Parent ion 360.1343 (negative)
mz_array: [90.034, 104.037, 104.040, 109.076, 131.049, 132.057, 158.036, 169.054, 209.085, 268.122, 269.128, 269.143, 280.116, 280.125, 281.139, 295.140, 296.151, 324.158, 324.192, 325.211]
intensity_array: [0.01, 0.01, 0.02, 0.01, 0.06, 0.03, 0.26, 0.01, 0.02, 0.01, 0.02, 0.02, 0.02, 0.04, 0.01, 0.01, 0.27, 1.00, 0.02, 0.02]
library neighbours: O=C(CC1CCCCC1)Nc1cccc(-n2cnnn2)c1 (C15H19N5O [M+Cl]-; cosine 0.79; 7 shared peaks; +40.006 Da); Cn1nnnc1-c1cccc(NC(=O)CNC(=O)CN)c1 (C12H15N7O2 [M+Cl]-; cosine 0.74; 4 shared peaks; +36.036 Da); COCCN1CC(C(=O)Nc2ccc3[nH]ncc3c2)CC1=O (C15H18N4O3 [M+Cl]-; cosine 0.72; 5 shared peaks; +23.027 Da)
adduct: [M+Cl]-
candidate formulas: C16H19N7O (-0.6 ppm), C14H29FNO2PS (+2.6 ppm), C15H24ClN5O (-6.3 ppm); 31 CHNOPSFCl formulas within 10 ppm
formula: C16H19N7O
precursor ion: C16H19ClN7O-
groups: amide; benzene ring; pyrazole
smiles: CCn1cc(C(=O)Nc2cccc(-n3cnnn3)c2)c(C(C)C)n1
instrument: Bruker timsTOF Pro 2
collision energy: stepped 20/40/60 eV
ccs: 191.2
